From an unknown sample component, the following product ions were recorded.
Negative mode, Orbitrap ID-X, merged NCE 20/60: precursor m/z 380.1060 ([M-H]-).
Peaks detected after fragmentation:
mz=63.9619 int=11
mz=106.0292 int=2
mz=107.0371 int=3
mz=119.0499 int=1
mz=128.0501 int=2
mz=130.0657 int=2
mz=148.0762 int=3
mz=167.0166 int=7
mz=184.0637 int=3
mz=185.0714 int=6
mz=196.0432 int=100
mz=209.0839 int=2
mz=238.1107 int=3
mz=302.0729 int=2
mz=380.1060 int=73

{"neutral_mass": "381.1147", "formula": "C20H19N3O3S", "smiles": "O=S(=O)(Nc1ccc(Oc2cccnc2)cc1)c1ccc2c(c1)CNCC2"}
